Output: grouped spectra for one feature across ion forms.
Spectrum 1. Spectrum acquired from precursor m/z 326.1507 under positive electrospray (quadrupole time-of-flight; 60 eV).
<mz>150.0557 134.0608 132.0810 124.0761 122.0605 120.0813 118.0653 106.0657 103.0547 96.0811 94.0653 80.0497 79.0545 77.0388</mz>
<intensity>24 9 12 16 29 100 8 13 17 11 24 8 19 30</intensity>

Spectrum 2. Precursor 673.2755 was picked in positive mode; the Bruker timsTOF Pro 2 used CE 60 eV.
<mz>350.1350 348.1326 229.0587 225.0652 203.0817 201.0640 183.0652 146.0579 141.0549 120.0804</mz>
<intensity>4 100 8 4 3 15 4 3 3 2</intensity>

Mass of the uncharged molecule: 325.1434 from 326.1507 as [M+H]+, 325.1431 from 673.2755 as [2M+Na]+.
- What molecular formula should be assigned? C18H19N3O3
- Assign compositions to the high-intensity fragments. from the [M+H]+ precursor, 150.0557 C8H8NO2+; 122.0605 C7H8NO+; 120.0813 C8H10N+; 94.0653 C6H8N+; 77.0388 C6H5+
- Canonical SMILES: O=C(NCC(=O)N1CCc2ccccc21)c1noc2c1CCCC2
